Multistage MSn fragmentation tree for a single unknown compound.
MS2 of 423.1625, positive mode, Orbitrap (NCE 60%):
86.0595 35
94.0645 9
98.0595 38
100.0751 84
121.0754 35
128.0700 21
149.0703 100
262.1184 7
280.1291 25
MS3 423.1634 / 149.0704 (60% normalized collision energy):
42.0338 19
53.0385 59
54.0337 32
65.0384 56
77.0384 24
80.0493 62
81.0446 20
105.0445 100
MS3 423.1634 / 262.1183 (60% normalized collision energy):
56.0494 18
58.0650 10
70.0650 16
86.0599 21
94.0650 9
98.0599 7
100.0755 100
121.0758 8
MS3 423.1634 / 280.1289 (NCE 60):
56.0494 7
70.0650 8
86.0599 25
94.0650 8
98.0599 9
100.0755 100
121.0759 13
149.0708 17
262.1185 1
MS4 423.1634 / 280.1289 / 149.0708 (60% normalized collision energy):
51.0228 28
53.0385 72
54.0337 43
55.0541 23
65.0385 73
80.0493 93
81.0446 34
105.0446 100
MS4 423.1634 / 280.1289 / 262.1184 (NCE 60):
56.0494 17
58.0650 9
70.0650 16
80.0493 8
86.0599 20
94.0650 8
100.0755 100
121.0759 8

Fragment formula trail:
C20H22F3N4O3+, minus C12H13F3N2O2 gives C8H9N2O+
C20H22F3N4O3+, minus C7H6F3N gives C13H16N3O3+
Q: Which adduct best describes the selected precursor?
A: [M+H]+
Q: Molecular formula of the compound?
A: C20H21F3N4O3
Q: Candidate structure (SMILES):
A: FC(F)(F)c1cccc(NC(=O)Cn2nc(C(=O)N3CCOCC3)cc2C2CC2)c1
